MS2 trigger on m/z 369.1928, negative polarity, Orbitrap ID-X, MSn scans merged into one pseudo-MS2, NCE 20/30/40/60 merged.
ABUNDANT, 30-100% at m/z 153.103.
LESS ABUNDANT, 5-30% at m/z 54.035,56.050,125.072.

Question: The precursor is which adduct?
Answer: [M-H]-
Question: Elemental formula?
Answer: C20H26N4O3
Question: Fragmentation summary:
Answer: 153.103 C8H13N2O-, 125.072 C6H9N2O-, 56.050 C3H6N-, 54.035 C3H4N-
Question: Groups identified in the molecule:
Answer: amide; lactam; urea; benzene ring; pyrrolidine
Question: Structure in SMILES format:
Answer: O=C(NC1CC1)C1CCCN1C(=O)NCc1ccc(N2CCCC2=O)cc1
